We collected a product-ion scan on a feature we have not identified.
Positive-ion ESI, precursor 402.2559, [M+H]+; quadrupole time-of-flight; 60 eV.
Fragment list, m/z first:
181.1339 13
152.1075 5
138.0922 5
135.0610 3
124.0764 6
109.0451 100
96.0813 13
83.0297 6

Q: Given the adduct [M+H]+, what is the neutral mass? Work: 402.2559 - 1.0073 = 401.2486 Da.
Accurate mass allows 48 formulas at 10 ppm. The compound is C23H32FN3O2 (+1.9 ppm, 9 rings plus double bonds).
Fragment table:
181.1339 C10H17N2O+, loss of C13H16FNO
152.1075 C9H14NO+, loss of C14H19FN2O
135.0610 C9H8F+, loss of C14H25N3O2
109.0451 C7H6F+, loss of C16H27N3O2; fluorobenzyl
96.0813 C6H10N+, loss of C17H23FN2O2
Which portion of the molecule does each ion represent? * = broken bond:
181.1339 *CN1CCC(C(=O)NC2CC2)CC1
152.1075 *CCC(CC*)C(=O)NC1CC1
109.0451 *C(*)c1ccc(F)cc1
Structure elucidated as O=C(CN1CCC(C(=O)NC2CC2)CC1)NC(c1ccc(F)cc1)C1CCCC1; its formula is C23H32FN3O2.
Mirror-image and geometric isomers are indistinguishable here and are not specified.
